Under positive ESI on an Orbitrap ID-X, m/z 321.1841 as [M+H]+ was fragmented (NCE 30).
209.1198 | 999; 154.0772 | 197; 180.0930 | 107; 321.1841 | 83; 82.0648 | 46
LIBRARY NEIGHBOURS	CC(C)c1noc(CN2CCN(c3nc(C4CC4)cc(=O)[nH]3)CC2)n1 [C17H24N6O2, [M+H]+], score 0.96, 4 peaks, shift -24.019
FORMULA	C15H21FN6O
SMILES	c1(N2CCN(Cc3nc(C(C)C)no3)CC2)ncnc(C)c1F
